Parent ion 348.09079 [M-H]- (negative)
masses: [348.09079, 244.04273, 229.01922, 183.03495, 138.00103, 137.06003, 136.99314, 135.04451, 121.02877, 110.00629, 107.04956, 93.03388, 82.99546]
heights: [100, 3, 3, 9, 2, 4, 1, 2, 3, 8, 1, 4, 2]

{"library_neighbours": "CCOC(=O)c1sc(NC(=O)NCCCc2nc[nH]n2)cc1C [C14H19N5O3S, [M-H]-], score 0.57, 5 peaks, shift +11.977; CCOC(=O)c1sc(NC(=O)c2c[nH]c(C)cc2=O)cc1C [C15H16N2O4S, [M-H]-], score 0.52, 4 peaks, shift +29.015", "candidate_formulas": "C15H21F2NO2S2 (-0.3 ppm), C10H14ClF2N9O (+0.8 ppm), C17H19NO5S (-0.9 ppm), C10H19N7O3S2 (-2.9 ppm); 44 CHNOPSFCl formulas within 5 ppm", "formula": "C17H19NO5S", "precursor_ion": "C17H18NO5S-", "rdbe": "9", "smiles": "CCOC(=O)c1sc(NC(=O)c2c(OC)cccc2OC)cc1C", "instrument": "Orbitrap ID-X", "collision_energy": "NCE 20/45/60 merged"}
